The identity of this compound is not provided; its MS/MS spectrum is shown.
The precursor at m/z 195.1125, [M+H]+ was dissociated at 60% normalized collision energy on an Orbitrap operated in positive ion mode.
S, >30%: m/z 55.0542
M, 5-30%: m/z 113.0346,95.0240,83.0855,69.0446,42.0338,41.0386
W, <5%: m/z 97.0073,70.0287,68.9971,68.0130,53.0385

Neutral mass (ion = [M+H]+): 195.1125 - 1.0073 = 194.1052 Da.
2 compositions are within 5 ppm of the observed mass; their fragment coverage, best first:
C10H14N2O2 -1.6 ppm, 100%
C5H15ClN6 +2.8 ppm, 72%
Discriminating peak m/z 113.0346: C10H14N2O2 explains as C4H5N2O2+; C5H15ClN6 has no candidate.
Fragments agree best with C10H14N2O2, which has 5 rings plus double bonds and a -1.6 ppm error.
Main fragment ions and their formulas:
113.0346 C4H5N2O2+, loss of C6H10
95.0240 C4H3N2O+, loss of C6H12O
83.0855 C6H11+, loss of C4H4N2O2
69.0446 C3H5N2+, loss of C7H10O2
55.0542 C4H7+, loss of C6H8N2O2
41.0386 C3H5+, loss of C7H10N2O2
ID: O=C(O)c1cnn(C2CCCCC2)c1  FORMULA: C10H14N2O2
